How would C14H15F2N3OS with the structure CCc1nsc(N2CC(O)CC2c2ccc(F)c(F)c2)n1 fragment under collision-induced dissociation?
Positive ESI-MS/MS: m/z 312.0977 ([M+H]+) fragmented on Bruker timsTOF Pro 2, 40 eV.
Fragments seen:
tall [over 30%]: 88.022 117.012 153.052 [C9H7F2+] 164.044 [C10H6F2+] 165.052 [C10H7F2+] 172.055 [C6H10N3OS+] 180.063 [C10H8F2N+] 205.058. medium [5 to 30%]: 90.002 127.036 [C7H5F2+] 133.046 145.046 160.056 [C10H7FN+] 179.055 206.065 207.073.
CCS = 165.0
